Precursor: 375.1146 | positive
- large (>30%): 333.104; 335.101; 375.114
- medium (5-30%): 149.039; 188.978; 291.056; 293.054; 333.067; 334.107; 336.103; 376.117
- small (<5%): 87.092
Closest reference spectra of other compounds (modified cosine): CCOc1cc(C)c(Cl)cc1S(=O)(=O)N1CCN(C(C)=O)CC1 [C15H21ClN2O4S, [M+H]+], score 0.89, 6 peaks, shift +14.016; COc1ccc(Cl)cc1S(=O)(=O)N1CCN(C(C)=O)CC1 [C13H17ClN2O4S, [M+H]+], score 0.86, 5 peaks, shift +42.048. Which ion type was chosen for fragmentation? [M+H]+. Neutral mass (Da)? 374.1067. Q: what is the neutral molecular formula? C16H23ClN2O4S. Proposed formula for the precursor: C16H24ClN2O4S+. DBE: 6. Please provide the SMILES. CCCOc1cc(C)c(Cl)cc1S(=O)(=O)N1CCN(C(C)=O)CC1. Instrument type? Bruker timsTOF Pro 2. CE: 20 eV. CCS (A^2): 188.4.
